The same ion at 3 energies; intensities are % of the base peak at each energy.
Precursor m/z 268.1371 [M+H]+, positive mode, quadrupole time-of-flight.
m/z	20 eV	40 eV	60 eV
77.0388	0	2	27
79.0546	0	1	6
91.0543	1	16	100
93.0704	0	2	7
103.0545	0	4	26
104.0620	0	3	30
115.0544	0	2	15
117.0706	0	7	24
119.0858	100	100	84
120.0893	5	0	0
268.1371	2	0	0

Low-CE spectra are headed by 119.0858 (C9H11+); high-CE spectra are headed by 91.0543 (C7H7+).
fragments	119.0858 C9H11+, 117.0706 C9H9+, 115.0544 C9H7+, 104.0620 C8H8+, 103.0545 C8H7+, 91.0543 C7H7+, 77.0388 C6H5+
formula	C14H21NO2S
smiles	Cc1ccc(C)c(CN(C)C2CCS(=O)(=O)C2)c1
name	3-{[(2,5-dimethylphenyl)methyl](methyl)amino}-1lambda6-thiolane-1,1-dione
